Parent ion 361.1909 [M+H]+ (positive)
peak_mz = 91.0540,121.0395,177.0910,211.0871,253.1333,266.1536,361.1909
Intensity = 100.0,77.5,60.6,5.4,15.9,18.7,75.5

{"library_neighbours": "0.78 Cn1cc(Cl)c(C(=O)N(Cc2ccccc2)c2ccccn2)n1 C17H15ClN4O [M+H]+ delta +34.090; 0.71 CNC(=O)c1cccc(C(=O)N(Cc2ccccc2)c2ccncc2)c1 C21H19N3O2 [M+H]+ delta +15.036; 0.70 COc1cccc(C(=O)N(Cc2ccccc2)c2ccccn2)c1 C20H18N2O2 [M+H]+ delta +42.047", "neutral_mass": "360.1838", "formula": "C23H24N2O2", "fragments": "266.1536 C18H20NO+, 253.1333 C16H17N2O+, 177.0910 C11H13O2+, 121.0395 C6H5N2O+, 91.0540 C7H7+", "smiles": "N(Cc1ccccc1)(C(=O)c1ccc(OCC(C)C)cc1)c1ccccn1", "instrument": "Orbitrap ID-X", "collision_energy": "20% (normalized)"}
